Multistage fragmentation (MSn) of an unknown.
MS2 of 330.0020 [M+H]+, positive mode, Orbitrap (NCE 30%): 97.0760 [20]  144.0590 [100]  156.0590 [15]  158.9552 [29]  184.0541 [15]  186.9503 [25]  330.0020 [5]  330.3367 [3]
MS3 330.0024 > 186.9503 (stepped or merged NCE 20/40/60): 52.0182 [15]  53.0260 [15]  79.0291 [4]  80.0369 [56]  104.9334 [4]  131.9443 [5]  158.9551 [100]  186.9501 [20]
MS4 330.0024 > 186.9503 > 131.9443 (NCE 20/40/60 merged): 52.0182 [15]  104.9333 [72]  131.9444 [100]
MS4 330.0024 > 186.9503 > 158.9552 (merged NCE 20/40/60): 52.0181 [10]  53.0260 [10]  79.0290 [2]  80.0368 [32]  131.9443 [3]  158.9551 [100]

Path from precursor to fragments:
C10H13BrN5OS+ -(C5H9N3S)-> C5H4BrN2O+ -(C2HNO)-> C3H3BrN+
C10H13BrN5OS+ -(C5H9N3S)-> C5H4BrN2O+ -(CO)-> C4H4BrN2+
MolecularFormula:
C10H12BrN5OS
Give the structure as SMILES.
CC(C)c1nnc(NC(=O)Cn2cc(Br)cn2)s1
